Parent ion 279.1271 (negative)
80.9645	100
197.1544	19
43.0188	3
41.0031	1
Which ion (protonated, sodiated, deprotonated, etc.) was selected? [M-H]-
Candidate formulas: C12H24O5S (-0.2 ppm), C14H21N2O2P (+1.1 ppm), C11H22FN2O3P (-3.0 ppm), C12H22ClFN2O2 (-3.6 ppm), C13H25FOS2 (+4.6 ppm); 8 CHNOPSFCl formulas within 5 ppm
Formula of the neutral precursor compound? C12H24O5S
Main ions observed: 197.1544 C12H21O2-, 80.9645 HO3S-, 43.0188 C2H3O-
Superclass/class: Organooxygen compounds
Proposed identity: Houttuyfonate
Canonical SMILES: C(CCCCCCC)CC(=O)CC(O)S(=O)(=O)O
Which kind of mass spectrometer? Orbitrap ID-X, MSn scans merged into one pseudo-MS2
Which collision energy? NCE 15/20/40/60 merged
